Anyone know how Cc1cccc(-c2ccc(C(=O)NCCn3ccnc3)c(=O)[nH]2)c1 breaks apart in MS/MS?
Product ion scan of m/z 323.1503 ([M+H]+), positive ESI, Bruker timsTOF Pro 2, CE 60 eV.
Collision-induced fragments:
129.0704 51
142.0659 45 C10H8N+
166.0656 89 C12H8N+
168.0696 29 C11H8N2+
192.0685 46 C13H8N2+
193.0763 99 C13H9N2+
211.0873 100 C13H11N2O+
212.0709 26 C13H10NO2+
